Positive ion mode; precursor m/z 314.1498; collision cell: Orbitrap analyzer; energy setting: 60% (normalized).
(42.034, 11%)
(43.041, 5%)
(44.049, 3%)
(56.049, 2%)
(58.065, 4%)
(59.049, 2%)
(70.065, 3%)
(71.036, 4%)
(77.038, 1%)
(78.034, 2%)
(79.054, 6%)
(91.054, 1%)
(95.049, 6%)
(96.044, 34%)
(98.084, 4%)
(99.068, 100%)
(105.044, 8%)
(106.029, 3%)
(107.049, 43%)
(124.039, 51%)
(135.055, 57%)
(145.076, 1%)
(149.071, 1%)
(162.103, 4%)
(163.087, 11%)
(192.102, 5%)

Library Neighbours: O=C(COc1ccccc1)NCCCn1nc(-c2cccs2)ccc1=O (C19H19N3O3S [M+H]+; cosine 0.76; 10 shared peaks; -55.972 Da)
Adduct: [M+H]+
Neutral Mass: 313.1426
Formula: C17H19N3O3
Groups: amide, benzene ring, pyridine
Smiles: O=C(COc1ccccc1)NCCCNC(=O)c1ccccn1
